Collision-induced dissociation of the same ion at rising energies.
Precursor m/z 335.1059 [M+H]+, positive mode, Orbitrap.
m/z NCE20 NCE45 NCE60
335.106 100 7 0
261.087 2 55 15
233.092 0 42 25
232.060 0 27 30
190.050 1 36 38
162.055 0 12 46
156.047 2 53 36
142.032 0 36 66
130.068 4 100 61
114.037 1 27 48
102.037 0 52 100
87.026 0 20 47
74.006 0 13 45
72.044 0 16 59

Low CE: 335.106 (C16H19N2O4S+) most intense. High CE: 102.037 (C4H8NS+) most intense.
fragments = 261.087 C13H13N2O4+, 233.092 C12H13N2O3+, 232.060 C12H10NO4+, 190.050 C10H8NO3+, 162.055 C9H8NO2+, 156.047 C7H10NOS+, 142.032 C6H8NOS+, 130.068 C6H12NS+
formula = C16H18N2O4S
name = methyl 4-(2,5-dioxo-3-thiomorpholin-4-ylpyrrolidin-1-yl)benzoate
smiles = COC(=O)c1ccc(N2C(=O)CC(N3CCSCC3)C2=O)cc1
